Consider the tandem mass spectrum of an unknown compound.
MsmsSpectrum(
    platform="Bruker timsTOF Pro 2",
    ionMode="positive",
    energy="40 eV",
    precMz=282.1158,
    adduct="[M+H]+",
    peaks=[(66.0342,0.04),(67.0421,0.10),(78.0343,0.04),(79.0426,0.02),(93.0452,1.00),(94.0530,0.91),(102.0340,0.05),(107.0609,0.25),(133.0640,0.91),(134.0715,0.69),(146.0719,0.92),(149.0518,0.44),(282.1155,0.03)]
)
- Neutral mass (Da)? 281.1077
- Formula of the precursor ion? C15H13FN5+
- Note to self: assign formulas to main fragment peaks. 149.0518 C8H6FN2+, 146.0719 C8H8N3+, 134.0715 C7H8N3+, 133.0640 C7H7N3+, 102.0340 C7H4N+
- Fragment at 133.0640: C7H7N3+
- What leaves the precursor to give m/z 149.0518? C7H7N3
- Anyone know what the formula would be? C15H12FN5
- Anyone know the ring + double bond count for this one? 12
- Functional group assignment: aniline nitrogen; nitrile; benzene ring; pyridine; aryl fluoride
- Structure, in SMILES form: N#Cc1ccc(NCCc2nnc3ccccn23)c(F)c1
